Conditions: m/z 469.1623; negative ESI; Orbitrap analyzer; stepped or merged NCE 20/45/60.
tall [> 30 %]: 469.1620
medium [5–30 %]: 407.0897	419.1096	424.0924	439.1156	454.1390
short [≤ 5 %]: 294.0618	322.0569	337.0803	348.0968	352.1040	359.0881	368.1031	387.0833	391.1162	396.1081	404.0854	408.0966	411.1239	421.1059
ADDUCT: [M-H]-
NEUTRAL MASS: 470.1714
FORMULA: C22H23FN6O5
CLASS: Benzenoids > Benzene and substituted derivatives > Aniline and substituted anilines
SMILES: COc1cc(Nc2ncc(F)c(Nc3ccc4c(n3)NC(=O)C(C)(C)O4)n2)cc(OC)c1OC
